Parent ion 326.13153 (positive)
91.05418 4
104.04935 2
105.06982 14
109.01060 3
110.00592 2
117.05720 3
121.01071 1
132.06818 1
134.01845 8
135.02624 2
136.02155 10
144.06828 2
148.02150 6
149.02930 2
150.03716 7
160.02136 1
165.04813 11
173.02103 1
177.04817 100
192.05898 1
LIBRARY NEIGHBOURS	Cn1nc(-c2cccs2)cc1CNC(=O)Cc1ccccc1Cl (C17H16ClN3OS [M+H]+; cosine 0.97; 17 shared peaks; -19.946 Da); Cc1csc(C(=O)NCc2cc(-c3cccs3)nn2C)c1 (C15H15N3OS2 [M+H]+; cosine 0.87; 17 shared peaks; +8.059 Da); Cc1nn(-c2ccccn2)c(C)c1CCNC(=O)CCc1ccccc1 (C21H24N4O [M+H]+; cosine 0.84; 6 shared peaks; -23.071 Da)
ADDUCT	[M+H]+
CANDIDATE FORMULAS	C18H19N3OS (-1.9 ppm), C13H19F4N3S (+2.1 ppm), C12H18F3N3O4 (-2.1 ppm); 24 CHNOPSFCl formulas within 5 ppm
FORMULA	C18H19N3OS
RDBE	11
SMILES	Cn1nc(-c2cccs2)cc1CNC(=O)CCc1ccccc1
INSTRUMENT	Orbitrap ID-X
COLLISION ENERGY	NCE 60%
